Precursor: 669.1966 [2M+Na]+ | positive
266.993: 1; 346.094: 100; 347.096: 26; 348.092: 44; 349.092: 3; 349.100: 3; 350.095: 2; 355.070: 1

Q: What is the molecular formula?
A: C15H18ClN3O3
Q: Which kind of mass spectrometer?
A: Bruker timsTOF Pro 2
Q: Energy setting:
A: stepped 20/40/60 eV
Q: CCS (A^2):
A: 238.4
